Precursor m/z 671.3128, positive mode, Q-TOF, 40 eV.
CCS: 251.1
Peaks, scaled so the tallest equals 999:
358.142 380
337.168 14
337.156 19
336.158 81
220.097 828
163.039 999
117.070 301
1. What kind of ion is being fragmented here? [2M+H]+
2. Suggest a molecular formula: C21H21NO3
3. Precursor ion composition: C42H43N2O6+
4. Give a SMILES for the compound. O=C(O)Cc1cccc(C(=O)N(C2CC2)C2CCc3ccccc32)c1
5. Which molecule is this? 2-{3-[cyclopropyl(2,3-dihydro-1H-inden-1-yl)carbamoyl]phenyl}acetic acid
